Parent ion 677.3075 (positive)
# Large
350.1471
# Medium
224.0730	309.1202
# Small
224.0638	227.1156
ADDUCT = [2M+Na]+
NEUTRAL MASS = 327.1583
FORMULA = C18H21N3O3
GROUPS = amide, benzene ring
SMILES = Cc1noc(C)c1N(C)C(=O)CNC(=O)c1ccc2c(c1)CCC2
INSTRUMENT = Bruker timsTOF Pro 2
COLLISION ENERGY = 60 eV
CCS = 268.9
